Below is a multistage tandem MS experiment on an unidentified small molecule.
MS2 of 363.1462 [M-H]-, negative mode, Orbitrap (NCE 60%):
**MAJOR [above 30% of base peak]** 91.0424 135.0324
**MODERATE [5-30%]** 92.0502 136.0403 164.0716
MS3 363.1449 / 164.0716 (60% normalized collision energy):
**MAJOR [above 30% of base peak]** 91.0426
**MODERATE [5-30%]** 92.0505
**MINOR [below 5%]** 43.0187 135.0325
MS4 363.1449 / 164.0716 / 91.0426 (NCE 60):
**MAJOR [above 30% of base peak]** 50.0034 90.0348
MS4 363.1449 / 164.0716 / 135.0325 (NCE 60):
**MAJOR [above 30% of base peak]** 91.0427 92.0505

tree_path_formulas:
C20H19N4O3-, minus C11H9N3O gives C9H10NO2-, minus C3H5O2 gives C6H5N-
C20H19N4O3-, minus C11H9N3O gives C9H10NO2-, minus C2H5 gives C7H5NO2-
Q: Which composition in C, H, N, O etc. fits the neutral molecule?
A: C20H20N4O3
Q: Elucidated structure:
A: CCOC(=O)c1ccc(NC(=O)NCc2ccc(-n3cccn3)cc2)cc1
